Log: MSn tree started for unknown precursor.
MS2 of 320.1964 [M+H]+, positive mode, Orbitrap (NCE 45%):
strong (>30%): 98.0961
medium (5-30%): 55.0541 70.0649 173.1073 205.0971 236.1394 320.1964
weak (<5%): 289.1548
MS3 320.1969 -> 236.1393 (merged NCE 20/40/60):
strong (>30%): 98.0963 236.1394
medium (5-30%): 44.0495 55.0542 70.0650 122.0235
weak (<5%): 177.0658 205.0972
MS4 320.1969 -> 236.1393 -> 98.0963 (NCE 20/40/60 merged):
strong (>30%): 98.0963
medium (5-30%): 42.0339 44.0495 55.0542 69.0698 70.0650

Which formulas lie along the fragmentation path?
C17H26N3O3+ -(C5H8O)-> C12H18N3O2+ -(C6H6N2O2)-> C6H12N+
Formula: C17H25N3O3
Smiles: CN1CCC(NC(=O)c2ccnc(OC3CCOCC3)c2)CC1
